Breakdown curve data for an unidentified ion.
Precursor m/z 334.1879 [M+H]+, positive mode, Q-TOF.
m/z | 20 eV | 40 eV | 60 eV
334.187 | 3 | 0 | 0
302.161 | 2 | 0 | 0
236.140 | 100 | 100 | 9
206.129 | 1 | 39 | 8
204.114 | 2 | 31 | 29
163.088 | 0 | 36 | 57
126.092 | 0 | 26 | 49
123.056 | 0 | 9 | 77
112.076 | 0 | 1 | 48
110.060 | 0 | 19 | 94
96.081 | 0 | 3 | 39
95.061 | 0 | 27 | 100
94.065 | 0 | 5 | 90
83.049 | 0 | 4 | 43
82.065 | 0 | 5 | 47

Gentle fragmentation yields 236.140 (C12H18N3O2+) as the main ion, while stronger fragmentation makes 95.061 (C5H7N2+) the main ion.
1. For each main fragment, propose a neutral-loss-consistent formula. 236.140 C12H18N3O2+; 206.129 C11H16N3O+; 204.114 C11H14N3O+; 163.088 C9H11N2O+; 126.092 C7H12NO+; 123.056 C6H7N2O+; 112.076 C6H10NO+; 110.060 C6H8NO+
2. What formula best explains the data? C16H23N5O3
3. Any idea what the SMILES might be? CCc1noc(CN2CCC(OC)(c3nc(C4CC4)no3)CC2)n1
